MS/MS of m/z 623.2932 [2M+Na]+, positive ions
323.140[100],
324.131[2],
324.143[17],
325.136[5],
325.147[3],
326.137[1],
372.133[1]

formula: C14H24N2O3S
instrument: Bruker timsTOF Pro 2
collision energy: 20 eV
ccs: 242.4
